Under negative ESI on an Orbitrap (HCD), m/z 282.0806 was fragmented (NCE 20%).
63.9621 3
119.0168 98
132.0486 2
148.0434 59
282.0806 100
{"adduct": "[M-H]-", "neutral_mass": "283.0878", "formula": "C13H17NO4S", "groups": "carboxylic acid; sulfonamide; benzene ring", "smiles": "CN(Cc1ccc(C(=O)O)cc1)S(=O)(=O)CC1CC1"}
